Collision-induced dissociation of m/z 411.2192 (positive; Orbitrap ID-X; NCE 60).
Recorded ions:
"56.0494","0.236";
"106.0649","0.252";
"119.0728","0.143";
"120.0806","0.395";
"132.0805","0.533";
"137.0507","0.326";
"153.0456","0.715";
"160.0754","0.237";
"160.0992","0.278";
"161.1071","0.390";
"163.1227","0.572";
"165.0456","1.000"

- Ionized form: [M+H]+
- Possible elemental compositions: C23H27FN4O2 (+0.3 ppm), C15H31FN6O4S (+1.9 ppm), C26H26N4O (+3.1 ppm), C15H34N6O3S2 (-3.6 ppm); 43 CHNOPSFCl formulas within 5 ppm
- Give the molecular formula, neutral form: C23H27FN4O2
- Name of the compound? 2-TERT-BUTYL-6-FLUORO-1-[2-OXO-2-(4-PHENYLPIPERAZIN-1-YL)ETHYL]-2,3-DIHYDRO-1H-INDAZOL-3-ONE
- Compound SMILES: CC(C)(C)n1c(=O)c2ccc(F)cc2n1CC(=O)N1CCN(c2ccccc2)CC1
